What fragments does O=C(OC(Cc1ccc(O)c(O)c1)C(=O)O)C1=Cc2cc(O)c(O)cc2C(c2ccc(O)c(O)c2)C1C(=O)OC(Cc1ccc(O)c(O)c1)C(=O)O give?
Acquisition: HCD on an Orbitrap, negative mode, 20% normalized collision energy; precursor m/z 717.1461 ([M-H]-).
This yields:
197.045 4 C9H9O5-
321.040 7 C18H9O6-
339.051 100 C18H11O7-
353.068 4 C19H13O7-
365.067 12 C20H13O7-
475.104 52 C26H19O9-
519.093 64 C27H19O11-
537.105 5 C27H21O12-
